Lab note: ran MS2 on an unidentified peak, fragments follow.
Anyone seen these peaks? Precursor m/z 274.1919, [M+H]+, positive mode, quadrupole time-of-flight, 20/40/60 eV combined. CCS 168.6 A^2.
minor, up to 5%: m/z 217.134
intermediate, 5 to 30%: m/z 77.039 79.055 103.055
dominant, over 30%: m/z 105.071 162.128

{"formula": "C16H23N3O", "groups": "tertiary amine, benzene ring", "smiles": "CCN(Cc1nnc(C(C)C)o1)Cc1ccccc1C"}
